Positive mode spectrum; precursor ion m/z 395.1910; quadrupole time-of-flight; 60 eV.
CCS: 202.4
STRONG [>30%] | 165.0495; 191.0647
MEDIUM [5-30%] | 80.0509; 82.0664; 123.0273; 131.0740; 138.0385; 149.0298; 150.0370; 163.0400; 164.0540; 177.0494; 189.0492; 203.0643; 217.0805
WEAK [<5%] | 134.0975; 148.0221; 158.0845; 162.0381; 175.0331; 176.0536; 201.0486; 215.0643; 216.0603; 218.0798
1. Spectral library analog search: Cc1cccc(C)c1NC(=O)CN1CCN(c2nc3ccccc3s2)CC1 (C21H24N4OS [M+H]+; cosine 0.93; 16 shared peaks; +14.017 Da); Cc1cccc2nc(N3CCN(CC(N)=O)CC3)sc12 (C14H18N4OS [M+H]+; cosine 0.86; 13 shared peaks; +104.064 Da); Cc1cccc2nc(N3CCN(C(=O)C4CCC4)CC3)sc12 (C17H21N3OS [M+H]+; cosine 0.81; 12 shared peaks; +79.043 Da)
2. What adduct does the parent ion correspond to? [M+H]+
3. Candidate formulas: C17H21F3N8 (-1.0 ppm), C20H33Cl2FO2 (-1.1 ppm), C22H32ClO2P (+2.2 ppm), C22H26N4OS (+2.5 ppm); 94 CHNOPSFCl formulas within 10 ppm
4. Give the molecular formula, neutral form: C22H26N4OS
5. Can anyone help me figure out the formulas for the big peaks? 191.0647 C10H11N2S+; 165.0495 C8H9N2S+; 150.0370 C8H8NS+
6. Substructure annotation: amide; tertiary amine; benzene ring; piperazine; thiazole
7. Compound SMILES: Cc1ccc2sc(N3CCN(CC(=O)Nc4c(C)cccc4C)CC3)nc2c1
8. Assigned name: N-(2,6-dimethylphenyl)-2-[4-(5-methyl-1,3-benzothiazol-2-yl)piperazin-1-yl]acetamide
